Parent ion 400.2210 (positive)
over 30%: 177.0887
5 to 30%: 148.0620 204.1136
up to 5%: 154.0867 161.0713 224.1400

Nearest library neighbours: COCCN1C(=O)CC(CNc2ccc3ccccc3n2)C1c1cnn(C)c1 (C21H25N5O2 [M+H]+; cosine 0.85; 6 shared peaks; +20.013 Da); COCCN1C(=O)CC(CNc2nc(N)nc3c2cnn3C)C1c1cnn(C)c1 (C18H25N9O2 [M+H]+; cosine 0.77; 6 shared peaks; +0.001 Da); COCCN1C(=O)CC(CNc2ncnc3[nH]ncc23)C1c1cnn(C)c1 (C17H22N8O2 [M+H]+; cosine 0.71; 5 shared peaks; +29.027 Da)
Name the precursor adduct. [M+H]+
Formula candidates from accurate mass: C15H34N3O7P (+0.7 ppm), C18H25N9O2 (+1.5 ppm), C19H33ClF3NO2 (-3.7 ppm), C15H29N9O2S (-6.9 ppm); 64 CHNOPSFCl formulas within 10 ppm
Formula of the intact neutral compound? C18H25N9O2
Annotate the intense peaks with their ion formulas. 204.1136 C11H14N3O+, 177.0887 C7H9N6+, 154.0867 C8H12NO2+, 148.0620 C6H6N5+
Functional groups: lactam, methoxy, pyrazole, pyrimidine
Annotated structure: COCCN1C(=O)CC(CNc2nc(N)c3cnn(C)c3n2)C1c1cnn(C)c1
Instrument: Bruker timsTOF Pro 2
CE: 40 eV
Collision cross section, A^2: 194.1
